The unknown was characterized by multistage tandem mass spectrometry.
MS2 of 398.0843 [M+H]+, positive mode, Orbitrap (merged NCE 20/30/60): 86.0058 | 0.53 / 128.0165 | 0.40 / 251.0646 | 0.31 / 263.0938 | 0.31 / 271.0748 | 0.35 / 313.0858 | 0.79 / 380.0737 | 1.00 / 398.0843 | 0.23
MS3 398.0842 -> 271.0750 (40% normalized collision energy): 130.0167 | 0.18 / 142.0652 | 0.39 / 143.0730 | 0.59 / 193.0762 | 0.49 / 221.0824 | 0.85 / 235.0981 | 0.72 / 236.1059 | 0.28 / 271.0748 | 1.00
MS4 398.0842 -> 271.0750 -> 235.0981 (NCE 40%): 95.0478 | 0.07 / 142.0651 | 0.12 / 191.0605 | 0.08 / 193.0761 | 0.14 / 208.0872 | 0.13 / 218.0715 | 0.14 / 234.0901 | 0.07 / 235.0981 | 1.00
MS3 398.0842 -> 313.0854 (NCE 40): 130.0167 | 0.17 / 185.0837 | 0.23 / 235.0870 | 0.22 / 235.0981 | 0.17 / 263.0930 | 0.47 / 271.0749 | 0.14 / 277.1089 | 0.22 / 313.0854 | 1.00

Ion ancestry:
C19H17ClN5OS+ -(C5H5NOS)-> C14H12ClN4+ -(ClH)-> C14H11N4+
C19H17ClN5OS+ -(C3H3NS)-> C16H14ClN4O+
Question: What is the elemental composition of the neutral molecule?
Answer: C19H16ClN5OS
Question: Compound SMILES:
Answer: CC(O)(C#Cc1ccc2c(c1)N(c1nc(N)ncc1Cl)CC2)c1nccs1
